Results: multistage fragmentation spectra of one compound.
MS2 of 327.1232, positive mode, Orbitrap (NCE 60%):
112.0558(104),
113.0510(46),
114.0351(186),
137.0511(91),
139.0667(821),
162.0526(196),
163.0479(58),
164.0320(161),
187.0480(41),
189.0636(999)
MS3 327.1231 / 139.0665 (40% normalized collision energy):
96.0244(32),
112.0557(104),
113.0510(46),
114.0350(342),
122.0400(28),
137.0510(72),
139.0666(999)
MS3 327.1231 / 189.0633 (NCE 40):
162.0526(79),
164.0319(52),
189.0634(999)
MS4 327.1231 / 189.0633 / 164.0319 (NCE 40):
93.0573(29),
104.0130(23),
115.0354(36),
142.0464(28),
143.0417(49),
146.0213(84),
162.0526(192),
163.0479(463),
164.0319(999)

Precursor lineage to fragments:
C15H15F4N4+, minus C8H7F3N2 gives C7H8FN2+
C15H15F4N4+, minus C7H7FN2 gives C8H8F3N2+
Q: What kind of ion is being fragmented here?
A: [M+H]+
Q: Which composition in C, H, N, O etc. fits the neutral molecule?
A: C15H14F4N4
Q: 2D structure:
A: Fc1ccc(N2CCN(c3ccc(C(F)(F)F)cn3)CC2)nc1
Q: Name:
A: 1-(5-fluoropyridin-2-yl)-4-[5-(trifluoromethyl)pyridin-2-yl]piperazine
